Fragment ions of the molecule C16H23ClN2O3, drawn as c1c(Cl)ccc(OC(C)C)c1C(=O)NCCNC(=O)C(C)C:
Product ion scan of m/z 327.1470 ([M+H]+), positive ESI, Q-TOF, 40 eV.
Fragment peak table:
(99.0002, 49)[C5H4Cl+] (114.0921, 880)[C6H12NO+] (126.9956, 67)[C6H4ClO+] (131.1182, 53)[C6H15N2O+] (154.9902, 1000)[C7H4ClO2+] (179.0261, 81)[C10H8ClO+] (197.0473, 74)[C9H10ClN2O+] (198.0322, 610)[C9H9ClNO2+]
